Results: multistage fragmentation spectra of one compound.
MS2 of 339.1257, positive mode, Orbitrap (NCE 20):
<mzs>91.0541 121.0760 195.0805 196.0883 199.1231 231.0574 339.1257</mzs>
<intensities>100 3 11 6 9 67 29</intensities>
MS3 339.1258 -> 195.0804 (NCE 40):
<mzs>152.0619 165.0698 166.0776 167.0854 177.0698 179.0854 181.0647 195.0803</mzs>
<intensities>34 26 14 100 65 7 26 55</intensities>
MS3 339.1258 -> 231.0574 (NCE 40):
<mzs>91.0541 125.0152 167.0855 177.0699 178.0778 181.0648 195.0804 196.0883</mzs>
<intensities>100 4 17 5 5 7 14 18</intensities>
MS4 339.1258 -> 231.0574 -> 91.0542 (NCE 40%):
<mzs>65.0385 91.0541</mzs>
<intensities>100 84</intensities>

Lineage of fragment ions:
C20H20ClN2O+ -(C6H9ClN2)-> C14H11O+
C20H20ClN2O+ -(C6H8N2)-> C14H12ClO+ -(C7H5ClO)-> C7H7+
1. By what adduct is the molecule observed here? [M+H]+
2. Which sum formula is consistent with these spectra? C20H19ClN2O
3. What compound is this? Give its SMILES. Clc1ccc(OCc2ccccc2)c(CNCc2ccncc2)c1
